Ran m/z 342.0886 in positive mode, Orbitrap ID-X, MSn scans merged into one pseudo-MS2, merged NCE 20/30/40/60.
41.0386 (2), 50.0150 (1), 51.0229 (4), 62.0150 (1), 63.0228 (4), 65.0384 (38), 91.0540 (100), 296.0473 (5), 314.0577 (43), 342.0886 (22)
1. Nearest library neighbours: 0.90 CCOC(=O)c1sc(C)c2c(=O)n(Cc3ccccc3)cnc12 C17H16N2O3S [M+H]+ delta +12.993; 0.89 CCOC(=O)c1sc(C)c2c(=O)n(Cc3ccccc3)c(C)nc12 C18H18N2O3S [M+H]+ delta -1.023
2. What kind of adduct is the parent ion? [M+H]+
3. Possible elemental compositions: C13H17ClN5O2P (+1.4 ppm), C19H16ClNO3 (-1.6 ppm), C14H16ClF4NO2 (+2.2 ppm), C13H19F3NO2PS (-3.8 ppm), C13H21Cl2NO5 (+4.8 ppm); 47 CHNOPSFCl formulas within 5 ppm
4. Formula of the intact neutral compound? C19H16ClNO3
5. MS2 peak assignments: 314.0577 C17H13ClNO3+; 296.0473 C17H11ClNO2+; 91.0540 C7H7+
6. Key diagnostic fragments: 91.0540 = benzyl/tropylium
7. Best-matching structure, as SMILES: CCOC(=O)c1cnc2cc(Cl)ccc2c1OCc1ccccc1
